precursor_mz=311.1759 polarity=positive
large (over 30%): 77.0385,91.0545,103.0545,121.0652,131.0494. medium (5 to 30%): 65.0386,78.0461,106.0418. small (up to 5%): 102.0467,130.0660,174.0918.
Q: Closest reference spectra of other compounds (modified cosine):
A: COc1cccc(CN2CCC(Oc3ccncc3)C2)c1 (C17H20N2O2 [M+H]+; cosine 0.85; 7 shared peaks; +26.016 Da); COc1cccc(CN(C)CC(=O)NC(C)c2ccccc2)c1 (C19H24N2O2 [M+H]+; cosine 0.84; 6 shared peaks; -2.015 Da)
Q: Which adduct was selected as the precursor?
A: [M+H]+
Q: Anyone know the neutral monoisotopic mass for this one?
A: 310.1681
Q: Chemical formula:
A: C19H22N2O2
Q: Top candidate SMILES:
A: C1CN(Cc2cccc(OC)c2)C(c2ccccc2)CC(=O)N1
Q: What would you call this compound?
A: 1-[(3-methoxyphenyl)methyl]-7-phenyl-1,4-diazepan-5-one
Q: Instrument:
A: Bruker timsTOF Pro 2
Q: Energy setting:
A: 60 eV
Q: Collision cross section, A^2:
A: 176.2
